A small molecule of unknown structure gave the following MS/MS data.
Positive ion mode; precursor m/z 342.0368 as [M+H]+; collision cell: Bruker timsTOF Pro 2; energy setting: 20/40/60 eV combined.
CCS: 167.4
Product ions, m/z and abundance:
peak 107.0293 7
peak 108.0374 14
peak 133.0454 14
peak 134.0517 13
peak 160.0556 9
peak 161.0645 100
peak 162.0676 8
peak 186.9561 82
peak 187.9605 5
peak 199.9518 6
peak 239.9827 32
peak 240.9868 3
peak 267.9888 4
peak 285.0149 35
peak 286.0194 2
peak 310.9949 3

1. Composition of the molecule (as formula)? C12H13BrFN5O
2. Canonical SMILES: CNC(=O)NCc1cn(Cc2ccc(F)cc2Br)nn1
3. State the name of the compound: 1-({1-[(2-bromo-4-fluorophenyl)methyl]-1H-1,2,3-triazol-4-yl}methyl)-3-methylurea
